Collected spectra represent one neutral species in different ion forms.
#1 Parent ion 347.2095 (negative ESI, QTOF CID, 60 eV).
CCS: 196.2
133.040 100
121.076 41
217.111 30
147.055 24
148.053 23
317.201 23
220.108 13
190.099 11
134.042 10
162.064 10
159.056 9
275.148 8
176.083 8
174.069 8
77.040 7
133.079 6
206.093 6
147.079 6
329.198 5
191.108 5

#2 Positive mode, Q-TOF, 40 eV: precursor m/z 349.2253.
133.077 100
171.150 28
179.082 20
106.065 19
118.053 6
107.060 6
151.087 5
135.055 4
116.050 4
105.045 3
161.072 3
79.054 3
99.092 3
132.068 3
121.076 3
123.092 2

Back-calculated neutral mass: 348.2168 from 347.2095 as [M-H]-; 348.2180 from 349.2253 as [M+H]+.
Q: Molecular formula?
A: C18H28N4O3
Q: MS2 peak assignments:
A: from the [M-H]- precursor, 217.111 C11H13N4O-, 148.053 C7H6N3O-, 147.055 C8H7N2O-, 133.040 C7H5N2O-, 121.076 C7H9N2-
Q: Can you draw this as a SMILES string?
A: O=C(c1c[nH]nc1C1CCOCC1)N1CCN(CC2CCOC2)CC1
